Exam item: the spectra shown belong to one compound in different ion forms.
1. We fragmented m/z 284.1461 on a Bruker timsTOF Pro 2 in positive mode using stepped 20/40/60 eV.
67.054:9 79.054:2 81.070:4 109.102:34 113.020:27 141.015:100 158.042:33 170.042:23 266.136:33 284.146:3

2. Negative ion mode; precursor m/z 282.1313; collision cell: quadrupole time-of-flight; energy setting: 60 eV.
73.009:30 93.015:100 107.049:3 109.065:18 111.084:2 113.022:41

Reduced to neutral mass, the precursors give 283.1388 from 284.1461 as [M+H]+, 283.1386 from 282.1313 as [M-H]-.
{"formula": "C15H19F2NO2", "fragments": "from the [M-H]- precursor, 113.022 C6H3F2-, 109.065 C7H9O-, 93.015 C6H2F-", "smiles": "c1(F)c(F)cccc1C(=O)NCC1(C)CCCCC1O"}
